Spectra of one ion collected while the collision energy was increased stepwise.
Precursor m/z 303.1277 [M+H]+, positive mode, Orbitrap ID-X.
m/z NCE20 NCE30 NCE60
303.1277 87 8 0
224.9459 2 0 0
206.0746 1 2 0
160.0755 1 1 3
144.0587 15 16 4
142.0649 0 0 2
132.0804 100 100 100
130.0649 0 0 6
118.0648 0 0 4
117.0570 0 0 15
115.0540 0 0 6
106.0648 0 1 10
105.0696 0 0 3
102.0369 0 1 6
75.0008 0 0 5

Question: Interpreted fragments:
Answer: 144.0587 C5H10N3S+, 132.0804 C9H10N+, 117.0570 C8H7N+
Question: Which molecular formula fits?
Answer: C15H18N4OS
Question: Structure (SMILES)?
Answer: c12ccccc1NC(=O)C(Nc1nc(CCC)ns1)CC2
